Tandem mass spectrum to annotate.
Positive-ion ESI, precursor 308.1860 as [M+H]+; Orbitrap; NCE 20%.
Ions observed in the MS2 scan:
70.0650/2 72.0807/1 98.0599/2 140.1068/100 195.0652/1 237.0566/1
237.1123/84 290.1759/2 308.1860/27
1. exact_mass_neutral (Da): 307.1784
2. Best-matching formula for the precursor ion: C17H26NO4+
3. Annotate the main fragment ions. 237.1123 C13H17O4+; 140.1068 C8H14NO+
4. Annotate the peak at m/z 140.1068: C8H14NO+
5. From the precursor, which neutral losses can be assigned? C4H9N (pyrrolidine) to 237.1123
6. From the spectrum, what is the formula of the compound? C17H25NO4
7. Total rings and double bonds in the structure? 6
8. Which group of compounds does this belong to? Carbonyl compounds
9. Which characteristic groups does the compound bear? ketone; methoxy; tertiary amine; benzene ring; pyrrolidine
10. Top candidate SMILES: COc1cc(OC)c(C(=O)CCCN2CCCC2)c(OC)c1
11. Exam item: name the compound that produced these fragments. Buflomedil
